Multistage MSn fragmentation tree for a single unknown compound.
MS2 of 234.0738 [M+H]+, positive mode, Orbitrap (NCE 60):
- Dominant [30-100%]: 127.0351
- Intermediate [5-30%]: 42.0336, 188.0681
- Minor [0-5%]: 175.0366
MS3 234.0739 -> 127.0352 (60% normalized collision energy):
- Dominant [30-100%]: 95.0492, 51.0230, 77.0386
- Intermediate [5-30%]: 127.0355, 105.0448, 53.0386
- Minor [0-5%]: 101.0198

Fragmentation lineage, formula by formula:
C10H11F3NO2+ -(C3H6FNO2)-> C7H5F2+
State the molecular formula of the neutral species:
C10H10F3NO2
Predicted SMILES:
CNC(C(=O)O)c1ccc(C(F)(F)F)cc1
